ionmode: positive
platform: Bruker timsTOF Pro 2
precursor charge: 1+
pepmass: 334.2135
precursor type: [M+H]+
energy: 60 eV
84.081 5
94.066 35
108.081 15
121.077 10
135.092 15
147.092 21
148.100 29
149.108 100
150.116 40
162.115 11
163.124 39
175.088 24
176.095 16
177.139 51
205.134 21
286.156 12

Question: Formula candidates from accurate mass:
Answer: C18H27N3O3 (+2.9 ppm), C16H24FN7 (-4.5 ppm), C11H24FN9O2 (+7.6 ppm); 18 CHNOPSFCl formulas within 10 ppm
Question: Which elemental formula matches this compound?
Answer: C18H27N3O3
Question: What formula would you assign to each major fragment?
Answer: 177.139 C11H17N2+; 163.124 C10H15N2+; 150.116 C9H14N2+; 149.108 C9H13N2+; 94.066 C6H8N+
Question: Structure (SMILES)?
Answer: c1(C(C)CC)nc(C)c(CC(=O)N2CCC(C)(C(=O)O)C2)c(C)n1
